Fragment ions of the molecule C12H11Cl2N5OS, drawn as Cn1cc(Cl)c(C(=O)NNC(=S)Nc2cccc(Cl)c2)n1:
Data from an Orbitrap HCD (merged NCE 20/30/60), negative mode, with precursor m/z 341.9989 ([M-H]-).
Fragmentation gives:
**+ [below 5%]** 57.0089 191.9960 214.9790 57.9751
**++ [5-30%]** 155.0120 115.0296 341.9978
**+++ [above 30% of base peak]** 151.0060 308.0099 173.0225
